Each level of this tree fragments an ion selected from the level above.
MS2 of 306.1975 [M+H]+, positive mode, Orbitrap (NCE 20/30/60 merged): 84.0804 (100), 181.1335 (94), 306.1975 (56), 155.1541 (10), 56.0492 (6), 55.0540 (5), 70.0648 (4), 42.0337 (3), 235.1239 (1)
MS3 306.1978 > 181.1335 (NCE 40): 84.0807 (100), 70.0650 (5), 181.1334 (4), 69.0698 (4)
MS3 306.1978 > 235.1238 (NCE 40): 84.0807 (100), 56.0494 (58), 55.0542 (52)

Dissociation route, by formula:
C17H25FN3O+ -(C7H8FN)-> C10H17N2O+
C17H25FN3O+ -(C4H9N)-> C13H16FN2O+
Assigned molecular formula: C17H24FN3O. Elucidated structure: Cc1c(F)cccc1NC(=O)N1CCC(CN2CCCC2)C1.
